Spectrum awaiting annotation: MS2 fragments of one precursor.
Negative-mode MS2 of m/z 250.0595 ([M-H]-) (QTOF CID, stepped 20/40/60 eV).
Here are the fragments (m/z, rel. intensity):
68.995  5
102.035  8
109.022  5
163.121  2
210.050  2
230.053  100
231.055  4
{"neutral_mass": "251.0670", "precursor_ion": "C12H7F3N3-", "formula": "C12H8F3N3", "rdbe": "9", "groups": "nitrile; benzene ring; pyrazole; trifluoromethyl", "smiles": "N#Cc1ccc(Cn2ccc(C(F)(F)F)n2)cc1", "name": "4-{[3-(trifluoromethyl)-1H-pyrazol-1-yl]methyl}benzonitrile"}
